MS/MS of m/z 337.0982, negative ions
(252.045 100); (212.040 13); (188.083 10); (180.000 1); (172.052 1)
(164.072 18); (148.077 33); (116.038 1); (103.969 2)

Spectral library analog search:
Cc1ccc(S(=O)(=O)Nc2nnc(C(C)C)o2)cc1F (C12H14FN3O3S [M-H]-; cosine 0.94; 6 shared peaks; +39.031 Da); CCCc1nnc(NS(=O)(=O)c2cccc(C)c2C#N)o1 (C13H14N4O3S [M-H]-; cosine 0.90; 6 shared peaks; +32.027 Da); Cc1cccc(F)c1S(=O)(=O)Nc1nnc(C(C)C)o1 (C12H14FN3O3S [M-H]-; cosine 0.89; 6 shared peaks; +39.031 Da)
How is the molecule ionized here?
[M-H]-
Q: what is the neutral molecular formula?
C14H18N4O4S
What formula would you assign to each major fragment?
252.045 C10H10N3O3S-, 212.040 C9H10NO3S-, 148.077 C9H10NO-
Structure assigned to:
N,N-dimethyl-4-[(5-propyl-1,3,4-oxadiazol-2-yl)sulfamoyl]benzamide
SMILES:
CCCc1nnc(NS(=O)(=O)c2ccc(C(=O)N(C)C)cc2)o1
MS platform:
Bruker timsTOF Pro 2
Collision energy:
40 eV
Collision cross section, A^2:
184.0
